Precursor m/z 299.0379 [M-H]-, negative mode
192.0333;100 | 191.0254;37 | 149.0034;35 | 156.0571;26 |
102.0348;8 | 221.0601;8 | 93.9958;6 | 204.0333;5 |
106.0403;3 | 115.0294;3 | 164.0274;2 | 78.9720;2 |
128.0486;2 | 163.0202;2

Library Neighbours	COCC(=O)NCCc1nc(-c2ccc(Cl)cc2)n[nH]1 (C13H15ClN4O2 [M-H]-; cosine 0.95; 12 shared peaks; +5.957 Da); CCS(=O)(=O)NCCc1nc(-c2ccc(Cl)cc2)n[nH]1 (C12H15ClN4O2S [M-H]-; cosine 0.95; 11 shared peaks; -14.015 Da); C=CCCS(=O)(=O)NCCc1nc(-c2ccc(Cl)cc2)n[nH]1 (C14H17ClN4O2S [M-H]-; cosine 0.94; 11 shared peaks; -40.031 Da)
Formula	C11H13ClN4O2S
Fragments	221.0601 C10H10ClN4-; 204.0333 C10H7ClN3-; 192.0333 C9H7ClN3-; 156.0571 C9H6N3-; 93.9958 CH4NO2S-
Smiles	CS(=O)(=O)NCCc1nc(-c2ccc(Cl)cc2)n[nH]1
Instrument	Bruker timsTOF Pro 2
Collision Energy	60 eV
Ccs	165.8
